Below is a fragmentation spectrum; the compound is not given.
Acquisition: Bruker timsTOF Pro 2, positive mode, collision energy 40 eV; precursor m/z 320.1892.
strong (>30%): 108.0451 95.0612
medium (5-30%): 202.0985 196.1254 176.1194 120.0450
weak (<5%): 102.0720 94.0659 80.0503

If [M+H]+ is correct, the neutral compound is 320.1892 - 1.0073 = 319.1819 Da.
Formula: C16H22FN5O, +3.4 ppm, RDBE 8 (one of 17 candidates at 10 ppm).
Going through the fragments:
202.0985 C11H12N3O+, loss of C5H11FN2
196.1254 C10H15FN3+, loss of C6H8N2O
120.0450 C7H6NO+, loss of C9H17FN4
108.0451 C6H6NO+, loss of C10H17FN4
102.0720 C5H9FN+, loss of C11H14N4O
Structure: N1(Cc2ccnn2C)CC(F)CC1CNC(=O)c1cc[nH]c1C (C16H22FN5O).
